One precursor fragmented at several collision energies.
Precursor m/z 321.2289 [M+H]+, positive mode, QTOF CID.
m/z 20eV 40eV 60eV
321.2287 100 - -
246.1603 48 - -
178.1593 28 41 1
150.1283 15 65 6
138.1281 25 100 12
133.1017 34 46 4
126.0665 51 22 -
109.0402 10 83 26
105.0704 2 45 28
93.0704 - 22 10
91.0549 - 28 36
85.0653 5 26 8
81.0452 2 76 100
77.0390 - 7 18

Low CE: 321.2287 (C17H29N4O2+) most intense. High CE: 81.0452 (C4H5N2+) most intense.
Question: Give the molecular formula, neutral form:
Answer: C17H28N4O2
Question: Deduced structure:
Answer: CCN1CC2(CC(O)C(NC(=O)Cc3ccn[nH]3)C2)C1C(C)C
